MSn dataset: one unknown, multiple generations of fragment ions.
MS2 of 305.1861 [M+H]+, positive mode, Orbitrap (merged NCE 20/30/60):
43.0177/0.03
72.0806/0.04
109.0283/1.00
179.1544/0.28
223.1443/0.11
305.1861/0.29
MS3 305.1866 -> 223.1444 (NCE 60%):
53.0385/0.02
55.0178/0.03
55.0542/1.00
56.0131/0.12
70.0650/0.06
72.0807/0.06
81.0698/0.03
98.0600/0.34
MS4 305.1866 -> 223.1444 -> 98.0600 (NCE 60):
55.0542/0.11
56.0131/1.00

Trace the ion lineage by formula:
C17H25N2O3+ -(C5H6O)-> C12H19N2O2+ -(C7H11NO)-> C5H8NO+
formula	C17H24N2O3
smiles	Cc1occc1C(=O)N1CCC(CC(=O)N2CCCC2)CC1
